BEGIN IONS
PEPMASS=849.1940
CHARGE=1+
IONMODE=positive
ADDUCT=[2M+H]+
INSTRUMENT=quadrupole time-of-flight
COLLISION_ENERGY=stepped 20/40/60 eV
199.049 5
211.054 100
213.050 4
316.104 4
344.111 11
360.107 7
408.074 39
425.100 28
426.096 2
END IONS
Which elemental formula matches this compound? C17H15F3N6O2S
Deduced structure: NS(=O)(=O)c1ccc2c(c1)CCN2Cc1nnnn1-c1ccc(C(F)(F)F)cc1
